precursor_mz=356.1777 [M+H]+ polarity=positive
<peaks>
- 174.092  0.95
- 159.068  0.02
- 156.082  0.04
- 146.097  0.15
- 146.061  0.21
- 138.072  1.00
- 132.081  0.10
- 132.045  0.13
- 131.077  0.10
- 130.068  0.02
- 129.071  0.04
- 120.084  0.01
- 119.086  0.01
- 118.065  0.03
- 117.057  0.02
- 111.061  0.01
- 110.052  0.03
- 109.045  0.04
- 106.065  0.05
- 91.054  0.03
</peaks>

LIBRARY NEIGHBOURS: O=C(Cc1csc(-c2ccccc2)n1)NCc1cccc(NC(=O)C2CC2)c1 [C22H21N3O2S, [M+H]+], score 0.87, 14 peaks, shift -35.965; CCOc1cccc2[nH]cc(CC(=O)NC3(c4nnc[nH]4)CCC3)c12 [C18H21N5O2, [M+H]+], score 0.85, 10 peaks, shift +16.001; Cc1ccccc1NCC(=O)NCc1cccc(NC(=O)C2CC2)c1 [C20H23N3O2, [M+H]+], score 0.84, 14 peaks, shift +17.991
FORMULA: C20H22FN3O2
FRAGMENTS: 138.072 C8H9FN+, 132.045 C8H6NO+, 109.045 C7H6F+, 106.065 C7H8N+
DIAGNOSTIC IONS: 109.045 = fluorobenzyl; 91.054 = benzyl/tropylium
SMILES: Cc1cc(F)ccc1NCC(=O)NCc1cccc(NC(=O)C2CC2)c1
NAME: N-[3-({2-[(4-fluoro-2-methylphenyl)amino]acetamido}methyl)phenyl]cyclopropanecarboxamide
INSTRUMENT: Bruker timsTOF Pro 2
COLLISION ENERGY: 40 eV
CCS: 182.6
